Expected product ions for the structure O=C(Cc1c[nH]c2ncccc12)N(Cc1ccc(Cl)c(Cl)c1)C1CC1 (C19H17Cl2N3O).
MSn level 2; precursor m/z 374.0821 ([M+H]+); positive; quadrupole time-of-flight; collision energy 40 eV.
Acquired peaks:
104.0504:21 131.0614:999 132.0690:975 145.0768:29 158.9770:242 159.0558:488 160.1006:31 214.0192:23 289.0299:37 374.0835:666
CCS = 177.0
